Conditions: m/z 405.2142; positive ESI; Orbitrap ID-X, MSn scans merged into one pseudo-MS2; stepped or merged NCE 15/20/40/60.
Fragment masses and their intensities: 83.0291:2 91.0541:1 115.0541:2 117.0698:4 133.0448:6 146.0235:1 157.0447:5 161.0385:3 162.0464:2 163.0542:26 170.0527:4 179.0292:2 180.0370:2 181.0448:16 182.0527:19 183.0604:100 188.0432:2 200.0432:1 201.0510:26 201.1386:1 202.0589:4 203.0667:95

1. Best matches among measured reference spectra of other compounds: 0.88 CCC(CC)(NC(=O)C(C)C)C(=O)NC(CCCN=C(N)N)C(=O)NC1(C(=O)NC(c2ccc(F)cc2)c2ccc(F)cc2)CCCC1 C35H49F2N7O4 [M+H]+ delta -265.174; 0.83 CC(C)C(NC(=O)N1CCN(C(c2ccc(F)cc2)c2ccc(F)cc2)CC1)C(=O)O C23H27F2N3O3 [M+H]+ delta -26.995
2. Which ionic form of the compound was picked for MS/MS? [M+H]+
3. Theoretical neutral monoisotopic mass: 404.2064
4. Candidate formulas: C26H26F2N2 (+1.3 ppm), C12H33ClN8O3S (-3.9 ppm), C20H28F4N2O2 (-4.4 ppm), C16H34ClFN2O6 (-5.0 ppm); 44 CHNOPSFCl formulas within 5 ppm
5. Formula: C26H26F2N2
6. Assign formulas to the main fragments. 203.0667 C13H9F2+, 201.0510 C13H7F2+, 183.0604 C13H8F+, 182.0527 C13H7F+, 163.0542 C13H7+
7. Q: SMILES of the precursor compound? Fc1ccc(C(c2ccc(F)cc2)N2CCN(CC=Cc3ccccc3)CC2)cc1
8. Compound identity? flunarizine
